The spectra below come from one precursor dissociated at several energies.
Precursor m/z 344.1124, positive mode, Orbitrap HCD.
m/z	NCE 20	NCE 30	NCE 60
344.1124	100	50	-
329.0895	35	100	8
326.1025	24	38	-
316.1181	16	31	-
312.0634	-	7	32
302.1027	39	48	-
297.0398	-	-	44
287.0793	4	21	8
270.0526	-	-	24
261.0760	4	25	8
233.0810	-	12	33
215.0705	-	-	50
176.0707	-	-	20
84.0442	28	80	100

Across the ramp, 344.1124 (C18H18NO6+) is the base peak at the low end and 84.0442 (C4H6NO+) at the high end.
Adduct	[M+H]+
Fragments	329.0895 C17H15NO6+; 326.1025 C18H16NO5+; 316.1181 C17H18NO5+; 312.0634 C17H12O6+; 302.1027 C16H16NO5+; 297.0398 C16H9O6+; 287.0793 C15H13NO5+; 270.0526 C15H10O5+
Formula	C18H17NO6
Smiles	CC(=O)c1c(O)c(C)c(O)c2c1OC1=CC(=O)C(=C(C)N)C(=O)C12C
Name	Usenamine A
Reported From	Dolichousnea longissima
